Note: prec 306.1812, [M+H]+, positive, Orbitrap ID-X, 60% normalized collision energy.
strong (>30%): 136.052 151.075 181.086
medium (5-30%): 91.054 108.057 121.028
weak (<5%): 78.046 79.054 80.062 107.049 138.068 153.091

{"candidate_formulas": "C16H23N3O3 (-0.1 ppm), C14H25F2N3S (+0.6 ppm), C11H24ClN7O (+2.7 ppm), C13H24FN3O4 (-3.8 ppm), C9H20FN9O2 (+5.0 ppm); 8 CHNOPSFCl formulas within 5 ppm", "formula": "C16H23N3O3", "diagnostic_ions": "107.049 = hydroxybenzyl, 91.054 = benzyl/tropylium", "rdbe": "7", "smiles": "COc1cc(OC)c(OC)cc1CNCCCn1ccnc1"}
